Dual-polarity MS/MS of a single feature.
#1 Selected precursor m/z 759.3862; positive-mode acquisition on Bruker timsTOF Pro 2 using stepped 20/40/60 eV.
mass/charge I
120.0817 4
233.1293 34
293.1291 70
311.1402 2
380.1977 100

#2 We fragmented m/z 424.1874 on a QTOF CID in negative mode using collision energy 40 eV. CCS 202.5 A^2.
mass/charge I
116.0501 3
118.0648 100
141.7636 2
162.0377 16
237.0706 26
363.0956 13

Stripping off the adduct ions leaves 379.1895 from 759.3862 as [2M+H]+; 379.1892 from 424.1874 as [M+HCOO]-.
formula	C22H25N3O3
fragments	from the [M+HCOO]- precursor, 118.0648 C8H8N-
smiles	N1(C(=O)c2ccc(C)c(NCC(=O)N3CCc4ccccc43)c2)CCOCC1
